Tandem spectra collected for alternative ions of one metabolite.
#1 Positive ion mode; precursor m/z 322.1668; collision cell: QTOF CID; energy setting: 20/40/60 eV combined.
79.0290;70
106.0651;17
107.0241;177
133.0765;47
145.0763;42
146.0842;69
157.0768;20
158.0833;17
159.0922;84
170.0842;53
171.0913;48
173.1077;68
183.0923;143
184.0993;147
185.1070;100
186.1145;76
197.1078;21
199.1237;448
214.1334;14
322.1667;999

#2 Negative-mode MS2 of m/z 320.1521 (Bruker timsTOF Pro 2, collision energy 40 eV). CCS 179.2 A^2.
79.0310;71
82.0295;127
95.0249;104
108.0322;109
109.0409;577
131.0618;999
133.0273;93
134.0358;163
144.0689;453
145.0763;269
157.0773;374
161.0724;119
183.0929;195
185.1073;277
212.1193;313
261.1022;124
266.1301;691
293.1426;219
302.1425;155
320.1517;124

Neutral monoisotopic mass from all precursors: 321.1595 from 322.1668 as [M+H]+; 321.1594 from 320.1521 as [M-H]-.
Molecular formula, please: C18H19N5O
Main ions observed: from the [M+H]+ precursor, 199.1237 C13H15N2+; 185.1070 C12H13N2+; 184.0993 C12H12N2+; 183.0923 C12H11N2+; 107.0241 C5H3N2O+
Top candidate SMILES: Cc1ccc2[nH]c(C3CCCN(C(=O)c4cncnc4)C3)nc2c1
